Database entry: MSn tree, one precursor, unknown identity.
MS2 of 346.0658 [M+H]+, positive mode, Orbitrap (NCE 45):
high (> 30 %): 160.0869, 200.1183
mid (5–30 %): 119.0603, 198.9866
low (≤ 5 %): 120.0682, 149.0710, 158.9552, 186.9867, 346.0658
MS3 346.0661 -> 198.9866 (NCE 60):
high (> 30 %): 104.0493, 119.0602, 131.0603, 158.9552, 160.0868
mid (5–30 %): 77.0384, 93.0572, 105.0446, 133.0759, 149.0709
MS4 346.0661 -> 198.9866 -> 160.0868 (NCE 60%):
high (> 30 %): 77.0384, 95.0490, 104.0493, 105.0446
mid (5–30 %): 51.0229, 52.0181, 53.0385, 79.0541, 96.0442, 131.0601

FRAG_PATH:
C15H17BrN5+ -(C8H9N3)-> C7H8BrN2+
{"formula": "C15H16BrN5", "smiles": "N#Cc1c(C)cc(C)nc1N1CC(Cn2cc(Br)cn2)C1"}
